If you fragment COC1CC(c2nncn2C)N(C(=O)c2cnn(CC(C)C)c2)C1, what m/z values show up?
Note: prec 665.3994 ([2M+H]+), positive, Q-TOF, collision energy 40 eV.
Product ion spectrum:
**large (>30%)** 333.204 [C16H25N6O2+]
**medium (5-30%)** 151.087 [C8H11N2O+] 234.135 250.155 [C13H20N3O2+]
Ion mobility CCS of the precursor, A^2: 253.8
